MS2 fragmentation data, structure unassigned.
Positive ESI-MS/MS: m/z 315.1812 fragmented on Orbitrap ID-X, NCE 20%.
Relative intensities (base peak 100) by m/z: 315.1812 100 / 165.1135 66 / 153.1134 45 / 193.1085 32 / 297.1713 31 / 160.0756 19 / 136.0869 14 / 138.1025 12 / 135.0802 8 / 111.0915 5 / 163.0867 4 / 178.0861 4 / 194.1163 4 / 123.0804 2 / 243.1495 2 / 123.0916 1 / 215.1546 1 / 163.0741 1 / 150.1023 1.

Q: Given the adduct [M+H]+, what is the neutral mass? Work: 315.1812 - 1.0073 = 314.1739 Da.
The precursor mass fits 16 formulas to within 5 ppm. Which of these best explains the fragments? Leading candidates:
C17H22N4O2 -1.1 ppm, 100%
C12H23ClN8 +1.6 ppm, 57%
C10H19FN10O +3.8 ppm, 86%
C14H23FN4O3 -4.8 ppm, 78%
Alternative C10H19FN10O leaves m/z 297.1713 unexplained; C17H22N4O2 annotates it as C17H21N4O+.
In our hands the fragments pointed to C17H22N4O2: -1.1 ppm, RDBE 9.
Key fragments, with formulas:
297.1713 C17H21N4O+, loss of water (H2O)
193.1085 C9H13N4O+, loss of C8H10O
165.1135 C8H13N4+, loss of C9H10O2
160.0756 C10H10NO+, loss of C7H13N3O
153.1134 C7H13N4+, loss of C10H10O2
Cleaved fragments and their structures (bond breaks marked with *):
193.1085 *CC(=O)NN=Cc1cnn(CC)c1C
153.1134 *NN=Cc1cnn(CC)c1C
So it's CCn1ncc(C=NNC(=O)COc2cc(C)cc(C)c2)c1C, which fits C17H22N4O2.
